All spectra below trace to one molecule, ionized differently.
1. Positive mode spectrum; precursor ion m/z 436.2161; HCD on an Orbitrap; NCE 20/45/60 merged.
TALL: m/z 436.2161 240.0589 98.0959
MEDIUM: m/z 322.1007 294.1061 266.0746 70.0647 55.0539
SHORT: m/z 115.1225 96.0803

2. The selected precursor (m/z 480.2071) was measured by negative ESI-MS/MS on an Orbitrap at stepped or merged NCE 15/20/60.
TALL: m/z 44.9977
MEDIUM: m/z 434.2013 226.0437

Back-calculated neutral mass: 435.2088 from 436.2161 as [M+H]+, 435.2089 from 480.2071 as [M+HCOO]-.
1. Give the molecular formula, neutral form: C24H29N5OS
2. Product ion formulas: from the [M+H]+ precursor, 322.1007 C18H16N3OS+; 294.1061 C17H16N3S+; 240.0589 C13H10N3S+; 98.0959 C6H12N+; 70.0647 C4H8N+
3. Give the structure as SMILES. c1cc2nc(N3CCC(C(=O)NC4CCN(C)CC4)CC3)sc2nc1-c1ccccc1
4. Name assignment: N-(1-METHYLPIPERIDIN-4-YL)-1-{5-PHENYL-[1,3]THIAZOLO[5,4-B]PYRIDIN-2-YL}PIPERIDINE-4-CARBOXAMIDE
